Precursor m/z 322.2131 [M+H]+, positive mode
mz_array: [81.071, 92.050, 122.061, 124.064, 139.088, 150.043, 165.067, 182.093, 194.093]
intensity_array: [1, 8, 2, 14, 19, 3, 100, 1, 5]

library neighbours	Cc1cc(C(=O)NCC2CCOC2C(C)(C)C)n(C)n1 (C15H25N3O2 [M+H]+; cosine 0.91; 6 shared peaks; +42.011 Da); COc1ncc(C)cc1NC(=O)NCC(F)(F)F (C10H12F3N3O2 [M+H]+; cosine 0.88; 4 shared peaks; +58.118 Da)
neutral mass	321.2052
candidate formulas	C14H28FN3O4 (-1.7 ppm), C17H27N3O3 (+1.8 ppm), C11H28N7O2P (+5.0 ppm), C10H24FN9O2 (+6.6 ppm); 15 CHNOPSFCl formulas within 10 ppm
formula	C17H27N3O3
groups	methoxy, urea, pyridine
smiles	COc1ccc(C)nc1NC(=O)NCC1CC(C)(C)OC1(C)C
instrument	Bruker timsTOF Pro 2
collision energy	40 eV
ccs	185.6
